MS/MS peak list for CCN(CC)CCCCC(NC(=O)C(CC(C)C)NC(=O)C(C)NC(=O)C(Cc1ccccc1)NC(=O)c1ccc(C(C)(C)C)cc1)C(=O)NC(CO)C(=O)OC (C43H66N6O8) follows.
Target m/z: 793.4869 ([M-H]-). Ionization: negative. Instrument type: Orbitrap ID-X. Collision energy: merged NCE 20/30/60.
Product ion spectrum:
(113.012 21) (129.103 63) (146.061 27) (165.103 27) (176.107 28) (240.171 39) (252.171 75) (312.171 22) (323.175 100) (330.181 37) (365.255 28) (456.317 33) (507.297 52) (586.360 29) (763.475 77) (793.483 25)
